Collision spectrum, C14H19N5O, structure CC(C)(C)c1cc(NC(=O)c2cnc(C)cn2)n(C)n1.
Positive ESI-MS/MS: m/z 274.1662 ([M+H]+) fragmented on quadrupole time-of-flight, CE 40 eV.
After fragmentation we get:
93.045=59
95.060=65
121.040=13
124.051=73
165.090=7
180.114=100
200.094=6
218.104=17
CCS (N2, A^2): 170.8
